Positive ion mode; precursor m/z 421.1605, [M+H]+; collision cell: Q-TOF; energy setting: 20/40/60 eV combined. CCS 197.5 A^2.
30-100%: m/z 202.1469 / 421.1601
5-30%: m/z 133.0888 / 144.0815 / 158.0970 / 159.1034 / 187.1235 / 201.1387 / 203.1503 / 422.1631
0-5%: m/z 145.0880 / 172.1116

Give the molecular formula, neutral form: C21H25FN2O4S
What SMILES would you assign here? c12ccc(C)cc1C1CN(C)CCC1N2S(=O)(=O)c1cc(OC)c(OC)cc1F
Proper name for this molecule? (4aR,9bS)-5-(2-fluoro-4,5-dimethoxybenzenesulfonyl)-2,8-dimethyl-1H,2H,3H,4H,4aH,5H,9bH-pyrido[4,3-b]indole
